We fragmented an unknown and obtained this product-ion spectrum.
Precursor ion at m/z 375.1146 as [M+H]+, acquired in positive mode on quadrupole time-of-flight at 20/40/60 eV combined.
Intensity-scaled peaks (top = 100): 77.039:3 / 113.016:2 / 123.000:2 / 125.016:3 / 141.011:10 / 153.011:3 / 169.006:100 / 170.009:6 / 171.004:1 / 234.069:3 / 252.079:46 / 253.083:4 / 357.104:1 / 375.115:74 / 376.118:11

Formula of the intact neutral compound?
C16H23ClN2O4S
Identify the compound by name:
4-chloro-3-{[4-(propane-1-sulfonamido)piperidin-1-yl]methyl}benzoic acid
Canonical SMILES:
CCCS(=O)(=O)NC1CCN(Cc2cc(C(=O)O)ccc2Cl)CC1
